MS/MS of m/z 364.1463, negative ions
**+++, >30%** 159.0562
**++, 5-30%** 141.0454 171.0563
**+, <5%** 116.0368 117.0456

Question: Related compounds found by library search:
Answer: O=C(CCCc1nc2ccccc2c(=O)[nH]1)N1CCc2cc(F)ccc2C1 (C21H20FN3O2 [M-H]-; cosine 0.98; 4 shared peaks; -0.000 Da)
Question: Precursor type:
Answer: [M-H]-
Question: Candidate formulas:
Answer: C13H21F6N3O2 (-0.6 ppm), C21H20FN3O2 (-1.0 ppm), C22H24NO2P (-2.4 ppm), C12H23N5O8 (-3.0 ppm), C15H26Cl2FN5 (-3.7 ppm); 67 CHNOPSFCl formulas within 10 ppm
Question: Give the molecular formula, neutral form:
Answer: C21H20FN3O2
Question: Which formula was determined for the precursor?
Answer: C21H19FN3O2-
Question: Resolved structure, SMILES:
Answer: O=C(CCCc1nc2ccccc2c(=O)[nH]1)N1CCc2c(F)cccc2C1
Question: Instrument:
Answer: Bruker timsTOF Pro 2
Question: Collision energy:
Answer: 60 eV
Question: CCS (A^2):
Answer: 186.4
